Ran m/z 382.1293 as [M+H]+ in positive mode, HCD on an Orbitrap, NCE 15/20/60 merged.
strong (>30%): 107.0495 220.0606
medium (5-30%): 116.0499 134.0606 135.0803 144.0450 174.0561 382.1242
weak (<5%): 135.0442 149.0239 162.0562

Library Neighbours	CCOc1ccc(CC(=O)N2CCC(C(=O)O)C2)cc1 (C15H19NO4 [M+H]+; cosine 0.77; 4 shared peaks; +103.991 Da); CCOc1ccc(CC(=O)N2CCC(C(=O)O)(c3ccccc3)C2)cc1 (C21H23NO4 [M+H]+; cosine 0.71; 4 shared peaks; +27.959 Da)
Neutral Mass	381.1212
Candidate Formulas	C13H27Cl2F2N3OS (+0.1 ppm), C15H25Cl2N3O4 (-0.5 ppm), C10H22ClF2N5O6 (-1.7 ppm), C21H19NO6 (+2.1 ppm); 61 CHNOPSFCl formulas within 5 ppm
Formula	C21H19NO6
Smiles	COc1cccc2cc(C(=O)Nc3ccc(C(=O)OC(C)C)cc3)c(=O)oc12
Name	isopropyl 4-{[(8-methoxy-2-oxo-2H-chromen-3-yl)carbonyl]amino}benzoate
